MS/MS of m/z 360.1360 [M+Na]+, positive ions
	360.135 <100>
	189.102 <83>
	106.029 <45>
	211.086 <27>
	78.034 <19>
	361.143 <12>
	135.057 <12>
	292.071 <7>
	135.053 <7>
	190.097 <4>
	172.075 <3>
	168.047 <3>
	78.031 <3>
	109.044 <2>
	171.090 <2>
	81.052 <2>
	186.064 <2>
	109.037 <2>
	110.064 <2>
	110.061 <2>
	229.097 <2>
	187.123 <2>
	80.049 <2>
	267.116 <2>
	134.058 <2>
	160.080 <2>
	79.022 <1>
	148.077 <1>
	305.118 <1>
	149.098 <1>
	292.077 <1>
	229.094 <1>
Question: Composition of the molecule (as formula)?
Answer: C16H23N3O3S
Question: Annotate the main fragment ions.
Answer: 189.102 C11H13N2O+; 168.047 C8H10NOS+; 135.057 C7H7N2O+; 106.029 C6H4NO+; 78.034 C5H4N+; 78.031 C3H5NNa+
Question: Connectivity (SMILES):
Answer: O=C(c1ccccn1)N1CCCC(S(=O)(=O)NC2CCCC2)C1
Question: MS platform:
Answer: Bruker timsTOF Pro 2
Question: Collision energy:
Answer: 40 eV
Question: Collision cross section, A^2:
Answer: 181.7
